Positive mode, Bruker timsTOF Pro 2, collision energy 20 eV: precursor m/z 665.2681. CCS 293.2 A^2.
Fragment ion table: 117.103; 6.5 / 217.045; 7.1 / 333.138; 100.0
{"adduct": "[2M+H]+", "neutral_mass": "332.1307", "formula": "C16H20N4O2S", "smiles": "Cc1cc(-c2ncccc2NC(=O)NC(C)C(=O)N(C)C)cs1"}
